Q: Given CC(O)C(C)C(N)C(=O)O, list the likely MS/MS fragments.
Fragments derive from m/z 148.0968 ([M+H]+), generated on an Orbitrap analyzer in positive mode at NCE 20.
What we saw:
Minor (up to 5%): 57.0697 [C4H9+], 86.0962 [C5H12N+], 67.0540 [C5H7+]
Intermediate (5 to 30%): 102.0912 [C5H12NO+], 130.0862 [C6H12NO2+], 148.0968 [C6H14NO3+], 113.0596 [C6H9O2+], 95.0490 [C6H7O+]
Dominant (over 30%): 74.0234 [C2H4NO2+], 84.0806 [C5H10N+], 58.0650 [C3H8N+]
